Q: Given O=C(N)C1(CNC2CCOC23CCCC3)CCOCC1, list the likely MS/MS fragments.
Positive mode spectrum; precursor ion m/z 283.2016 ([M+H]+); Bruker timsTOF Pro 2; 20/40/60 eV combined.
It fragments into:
(283.203,100%)
(266.178,6%)
(265.192,5%)
(238.181,5%)
(220.171,3%)
(159.114,9%)
(154.124,28%)
(142.088,9%)
(125.097,10%)
(124.113,3%)
(110.098,15%)
(107.087,5%)
(95.086,2%)
(81.071,5%)
(79.056,9%)
